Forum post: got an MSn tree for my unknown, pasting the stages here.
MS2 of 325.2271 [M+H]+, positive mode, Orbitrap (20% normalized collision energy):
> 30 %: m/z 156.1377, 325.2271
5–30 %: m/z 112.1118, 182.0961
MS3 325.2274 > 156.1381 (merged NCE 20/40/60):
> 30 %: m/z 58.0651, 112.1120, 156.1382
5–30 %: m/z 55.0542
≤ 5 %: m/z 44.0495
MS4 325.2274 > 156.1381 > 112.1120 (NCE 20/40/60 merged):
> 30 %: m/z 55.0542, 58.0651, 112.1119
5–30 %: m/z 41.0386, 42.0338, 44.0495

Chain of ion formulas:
C21H29N2O+ -(C12H11N)-> C9H18NO+ -(C2H4O)-> C7H14N+
{"formula": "C21H28N2O", "smiles": "c1ccccc1N(CC(O)CN1CCCCCC1)c1ccccc1", "name": "1-(1-azepanyl)-3-(diphenylamino)-2-propanol"}
